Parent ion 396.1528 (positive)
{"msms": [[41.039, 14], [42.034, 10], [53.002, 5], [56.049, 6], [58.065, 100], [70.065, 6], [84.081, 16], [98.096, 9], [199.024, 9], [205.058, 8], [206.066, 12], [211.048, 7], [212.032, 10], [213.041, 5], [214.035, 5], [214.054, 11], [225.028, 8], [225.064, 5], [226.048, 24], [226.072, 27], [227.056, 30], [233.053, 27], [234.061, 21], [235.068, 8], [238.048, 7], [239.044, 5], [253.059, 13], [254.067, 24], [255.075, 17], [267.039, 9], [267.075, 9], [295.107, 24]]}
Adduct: [M+H]+
Formula: C19H20F3N3O3
Fragments: 255.075 C12H10F3N2O+, 254.067 C12H9F3N2O+, 227.056 C11H8F3NO+, 226.072 C11H9F3N2+, 226.048 C11H7F3NO+, 84.081 C5H10N+, 58.065 C3H8N+, 41.039 C3H5+
Smiles: CC1CN(c2c(F)c(F)c3c(=O)c(C(=O)O)cn(C4CC4)c3c2F)CC(C)N1
Name: Orbifloxacin
Instrument: Orbitrap ID-X
Collision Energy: NCE 60
